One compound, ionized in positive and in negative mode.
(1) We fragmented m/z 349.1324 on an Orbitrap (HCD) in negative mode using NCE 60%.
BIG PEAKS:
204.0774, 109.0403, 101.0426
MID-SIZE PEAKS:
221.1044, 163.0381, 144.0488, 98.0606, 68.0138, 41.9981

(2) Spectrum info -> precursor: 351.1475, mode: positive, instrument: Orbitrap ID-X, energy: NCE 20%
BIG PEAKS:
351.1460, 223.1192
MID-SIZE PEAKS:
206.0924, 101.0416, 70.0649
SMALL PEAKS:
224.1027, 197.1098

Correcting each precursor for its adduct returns 350.1397 from 349.1324 as [M-H]-, 350.1402 from 351.1475 as [M+H]+.
{"formula": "C16H22N4O3S", "fragments": "from the [M-H]- precursor, 204.0774 C10H10N3O2-, 109.0403 C5H5N2O-, 101.0426 C5H9S-, 68.0138 C3H2NO-, 41.9981 CNO-", "smiles": "Cc1nc(C(=O)N2CCC(NC(=O)C3CCCSC3)C2)cc(=O)[nH]1"}
